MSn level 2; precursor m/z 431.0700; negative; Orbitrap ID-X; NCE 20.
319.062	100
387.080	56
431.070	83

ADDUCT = [M-H]-
NEUTRAL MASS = 432.0789
FORMULA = C23H14ClFN4O2
SMILES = Fc1cccc(-c2nc3c4ccccc4n(CC(=O)c4cccc(Cl)c4)c(=O)n3n2)c1
